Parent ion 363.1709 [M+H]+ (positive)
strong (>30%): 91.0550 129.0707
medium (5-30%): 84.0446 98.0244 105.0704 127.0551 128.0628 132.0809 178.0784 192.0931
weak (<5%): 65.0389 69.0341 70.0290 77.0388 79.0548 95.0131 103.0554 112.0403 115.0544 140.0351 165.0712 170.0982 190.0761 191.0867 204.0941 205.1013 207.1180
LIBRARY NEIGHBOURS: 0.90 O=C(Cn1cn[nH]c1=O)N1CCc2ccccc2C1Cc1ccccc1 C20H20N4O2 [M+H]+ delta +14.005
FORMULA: C22H22N2O3
SMILES: O=C1CC(CC(=O)N2CCc3ccccc3C2Cc2ccccc2)C(=O)N1
INSTRUMENT: Bruker timsTOF Pro 2
COLLISION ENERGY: 60 eV
CCS: 183.7
